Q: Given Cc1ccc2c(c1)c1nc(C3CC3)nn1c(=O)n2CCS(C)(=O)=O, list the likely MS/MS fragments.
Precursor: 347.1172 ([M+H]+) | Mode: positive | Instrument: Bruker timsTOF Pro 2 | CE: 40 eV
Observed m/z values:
mz,intensity,formula
78.986,3,CH3O2S+
82.053,4,
109.040,8,
132.069,6,
159.056,8,
160.063,4,
186.067,6,
198.103,4,
200.083,3,
201.091,2,
212.083,5,C12H10N3O+
213.088,3,
214.086,13,
225.078,9,C12H9N4O+
225.114,10,C13H13N4+
227.094,4,C12H11N4O+
239.093,79,C13H11N4O+
240.101,100,
267.125,83,C15H15N4O+
347.118,15,C16H19N4O3S+
Collision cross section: 179.0
